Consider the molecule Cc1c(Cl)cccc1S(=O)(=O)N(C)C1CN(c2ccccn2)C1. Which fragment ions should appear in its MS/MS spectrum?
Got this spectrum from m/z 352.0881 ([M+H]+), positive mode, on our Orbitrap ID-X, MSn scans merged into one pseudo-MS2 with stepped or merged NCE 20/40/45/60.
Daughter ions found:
51.0229 = 41% [C4H3+] / 57.0572 = 16% [C3H7N+] / 78.0337 = 53% [C5H4N+] / 96.0443 = 49% / 107.0603 = 100% [C6H7N2+] / 119.0603 = 51% [C7H7N2+] / 133.0760 = 42% [C8H9N2+] / 352.0879 = 95% [C16H19ClN3O2S+]
